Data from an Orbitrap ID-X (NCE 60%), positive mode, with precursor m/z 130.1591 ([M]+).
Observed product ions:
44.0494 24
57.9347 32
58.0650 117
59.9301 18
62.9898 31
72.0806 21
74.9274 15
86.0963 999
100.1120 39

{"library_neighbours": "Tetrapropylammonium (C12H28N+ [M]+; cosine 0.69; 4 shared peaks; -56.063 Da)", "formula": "C8H20N+", "fragments": "100.1120 C6H14N+; 86.0963 C5H12N+", "class": "Organonitrogen compounds / Quaternary ammonium salts", "np_class": "Fatty acids; Fatty acyls", "name": "Tetraethylammonium", "smiles": "CC[N+](CC)(CC)CC", "reported_from": "Allium sativum"}
